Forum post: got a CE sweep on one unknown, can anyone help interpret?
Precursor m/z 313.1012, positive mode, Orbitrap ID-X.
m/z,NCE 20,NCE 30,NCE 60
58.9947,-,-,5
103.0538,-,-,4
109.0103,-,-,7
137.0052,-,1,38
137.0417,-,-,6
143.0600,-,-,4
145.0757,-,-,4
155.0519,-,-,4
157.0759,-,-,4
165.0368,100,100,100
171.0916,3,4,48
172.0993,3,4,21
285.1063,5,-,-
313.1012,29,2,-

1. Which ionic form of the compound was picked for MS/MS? [M+H]+
2. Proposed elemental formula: C17H16N2O2S
3. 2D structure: CCSc1ccc(C(=O)N2CC(=O)Nc3ccccc32)cc1
